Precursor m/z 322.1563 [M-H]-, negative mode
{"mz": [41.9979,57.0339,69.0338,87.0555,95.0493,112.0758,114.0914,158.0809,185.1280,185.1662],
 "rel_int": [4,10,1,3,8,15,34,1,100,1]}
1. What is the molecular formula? C16H22FN3O3
2. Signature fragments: 41.9979 = cyanate
3. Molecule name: 3-(3-Ethylureido)cyclohexyl (4-fluorophenyl)carbamate
4. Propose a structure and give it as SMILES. CCNC(=O)NC1CCCC(OC(=O)Nc2ccc(F)cc2)C1
5. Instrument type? Orbitrap ID-X
6. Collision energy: stepped or merged NCE 15/20/60
